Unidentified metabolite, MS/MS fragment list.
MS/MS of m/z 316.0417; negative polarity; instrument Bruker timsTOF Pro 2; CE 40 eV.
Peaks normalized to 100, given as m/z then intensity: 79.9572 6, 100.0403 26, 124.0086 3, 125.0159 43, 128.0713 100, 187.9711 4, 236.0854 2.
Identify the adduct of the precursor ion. [M-H]-. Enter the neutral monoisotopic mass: 317.0489. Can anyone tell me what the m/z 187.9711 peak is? C7H5ClO2S-. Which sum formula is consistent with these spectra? C13H16ClNO4S. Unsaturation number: 6. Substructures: carboxylic acid, sulfonamide, benzene ring, aryl chloride. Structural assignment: O=C(O)CN(C1CCC1)S(=O)(=O)Cc1ccccc1Cl. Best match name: 2-[N-cyclobutyl(2-chlorophenyl)methanesulfonamido]acetic acid.
